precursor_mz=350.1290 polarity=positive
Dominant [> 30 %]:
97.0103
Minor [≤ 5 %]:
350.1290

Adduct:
[M+H]+
Monoisotopic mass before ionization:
349.1209
From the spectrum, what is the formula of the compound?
C15H19N5O3S
What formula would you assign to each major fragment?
97.0103 C5H5S+
Annotation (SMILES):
CC(O)C(=O)N1CCN(C(=O)c2cn(Cc3cccs3)nn2)CC1
Instrument:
Orbitrap ID-X
Energy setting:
20% (normalized)
